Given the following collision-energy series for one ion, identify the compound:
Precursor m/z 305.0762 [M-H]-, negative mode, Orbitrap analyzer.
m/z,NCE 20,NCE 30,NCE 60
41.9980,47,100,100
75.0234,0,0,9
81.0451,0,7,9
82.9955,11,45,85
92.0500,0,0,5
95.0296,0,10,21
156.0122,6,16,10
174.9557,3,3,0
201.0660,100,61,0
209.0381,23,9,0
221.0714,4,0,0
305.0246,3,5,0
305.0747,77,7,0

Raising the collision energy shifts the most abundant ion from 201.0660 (C11H9N2O2-) to 41.9980 (CNO-).
Q: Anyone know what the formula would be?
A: C15H15FN2O2S
Q: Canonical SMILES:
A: O=C(NCCCNC(=O)c1ccccc1F)c1cccs1
